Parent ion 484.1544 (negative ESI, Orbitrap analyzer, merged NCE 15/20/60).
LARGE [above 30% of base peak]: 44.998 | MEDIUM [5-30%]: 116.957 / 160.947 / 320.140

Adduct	[M+HCOO]-
Formula	C23H25N3O4S
Fragments	320.140 C19H18N3O2-
Rdbe	13
Smiles	COc1ccc(CCNC(=O)c2cc(-c3ccccc3)n(C3CCS(=O)(=O)C3)n2)cc1
